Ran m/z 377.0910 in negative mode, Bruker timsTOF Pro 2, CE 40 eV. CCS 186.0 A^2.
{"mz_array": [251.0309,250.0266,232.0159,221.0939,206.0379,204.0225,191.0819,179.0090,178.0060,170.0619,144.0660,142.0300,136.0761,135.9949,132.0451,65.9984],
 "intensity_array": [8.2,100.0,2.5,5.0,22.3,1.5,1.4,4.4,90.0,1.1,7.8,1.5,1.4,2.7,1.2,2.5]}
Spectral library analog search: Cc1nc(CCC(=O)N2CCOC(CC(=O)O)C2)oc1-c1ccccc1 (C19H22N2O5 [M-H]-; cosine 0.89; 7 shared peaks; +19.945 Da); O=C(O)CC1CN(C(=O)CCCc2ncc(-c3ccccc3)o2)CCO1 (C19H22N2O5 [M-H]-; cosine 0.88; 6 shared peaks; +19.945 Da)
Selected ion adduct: [M-H]-
MolecularFormula: C18H19ClN2O5
Formula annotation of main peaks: 221.0939 C11H13N2O3-; 206.0379 C11H9ClNO-; 178.0060 C9H5ClNO-; 144.0660 C6H10NO3-
Structure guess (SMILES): O=C(O)CC1CN(C(=O)CCc2ncc(-c3ccccc3Cl)o2)CCO1
